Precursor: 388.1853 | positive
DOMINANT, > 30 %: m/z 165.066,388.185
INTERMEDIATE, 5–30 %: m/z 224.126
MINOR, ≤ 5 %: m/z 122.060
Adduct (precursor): [M+H]+
Which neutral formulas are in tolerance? C23H30ClNS (-1.9 ppm), C18H24F3N3O3 (+2.7 ppm), C16H29N5O2S2 (+4.5 ppm); 79 CHNOPSFCl formulas within 10 ppm
MolecularFormula: C18H24F3N3O3
Peak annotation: 224.126 C10H17F3NO+; 165.066 C8H9N2O2+; 122.060 C7H8NO+
Best-matching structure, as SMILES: COc1cccc(CNC(=O)N2CCC(C(F)(F)F)C3(CCOCC3)C2)n1
Instrument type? Bruker timsTOF Pro 2
CE: 20 eV
Collision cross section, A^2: 186.2
